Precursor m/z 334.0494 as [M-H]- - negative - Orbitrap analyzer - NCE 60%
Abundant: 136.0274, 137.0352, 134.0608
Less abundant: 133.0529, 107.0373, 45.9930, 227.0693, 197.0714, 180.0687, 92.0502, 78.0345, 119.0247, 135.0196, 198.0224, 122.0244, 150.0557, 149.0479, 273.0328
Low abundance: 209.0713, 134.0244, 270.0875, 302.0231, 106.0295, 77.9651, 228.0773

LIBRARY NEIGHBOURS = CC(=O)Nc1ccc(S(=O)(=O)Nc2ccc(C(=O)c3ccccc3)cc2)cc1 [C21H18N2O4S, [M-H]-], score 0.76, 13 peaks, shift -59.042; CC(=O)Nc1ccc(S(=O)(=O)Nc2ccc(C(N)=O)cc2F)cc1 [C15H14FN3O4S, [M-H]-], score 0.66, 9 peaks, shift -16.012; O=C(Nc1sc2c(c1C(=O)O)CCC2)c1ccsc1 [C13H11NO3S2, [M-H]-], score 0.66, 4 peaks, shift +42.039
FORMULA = C14H13N3O5S
RDBE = 10
CLASS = Sulfanilides
GROUPS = amide, aniline nitrogen, nitro, sulfonamide, benzene ring
SMILES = CC(=O)Nc1ccc(S(=O)(=O)Nc2ccc([N+](=O)[O-])cc2)cc1
NAME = sulfanitran
